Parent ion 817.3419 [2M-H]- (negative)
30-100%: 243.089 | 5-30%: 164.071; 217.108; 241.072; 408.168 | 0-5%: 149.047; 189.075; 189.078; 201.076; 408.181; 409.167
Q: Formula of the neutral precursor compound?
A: C21H23N5O4
Q: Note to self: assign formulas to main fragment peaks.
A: 408.168 C21H22N5O4-, 243.089 C12H11N4O2-, 164.071 C9H10NO2-
Q: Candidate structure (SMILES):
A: COC(=O)c1ccc(C)c(NC(=O)CCc2c(C)nc3c(C(N)=O)cnn3c2C)c1
Q: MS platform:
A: Bruker timsTOF Pro 2
Q: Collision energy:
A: 60 eV
Q: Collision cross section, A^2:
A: 278.1
